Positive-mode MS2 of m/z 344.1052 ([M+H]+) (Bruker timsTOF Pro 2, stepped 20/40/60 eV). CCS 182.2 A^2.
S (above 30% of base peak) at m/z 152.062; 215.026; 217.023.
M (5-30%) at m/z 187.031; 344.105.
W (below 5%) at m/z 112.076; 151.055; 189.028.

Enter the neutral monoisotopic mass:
343.0975
The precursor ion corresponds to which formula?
C19H19ClNO3+
Assign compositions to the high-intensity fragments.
215.026 C13H8ClO+, 187.031 C12H8Cl+, 152.062 C12H8+
Composition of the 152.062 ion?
C12H8+
Proposed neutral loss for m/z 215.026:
C6H11NO2
Top-ranked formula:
C19H18ClNO3
How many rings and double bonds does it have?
11
Which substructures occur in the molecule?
carboxylic acid; amide; benzene ring; piperidine; aryl chloride
Give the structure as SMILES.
O=C(O)C1CCN(C(=O)c2cc(-c3ccccc3)ccc2Cl)CC1
